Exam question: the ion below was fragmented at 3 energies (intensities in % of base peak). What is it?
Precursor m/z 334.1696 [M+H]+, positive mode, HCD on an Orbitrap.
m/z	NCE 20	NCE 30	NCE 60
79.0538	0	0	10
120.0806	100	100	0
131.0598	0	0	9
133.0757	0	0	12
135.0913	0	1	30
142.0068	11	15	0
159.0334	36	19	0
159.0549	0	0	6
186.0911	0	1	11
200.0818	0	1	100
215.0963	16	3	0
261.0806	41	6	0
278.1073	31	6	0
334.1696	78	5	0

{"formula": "C16H23N5OS", "smiles": "Cc1ccc(CNn2cnnc2SCC(=O)NC(C)(C)C)cc1"}
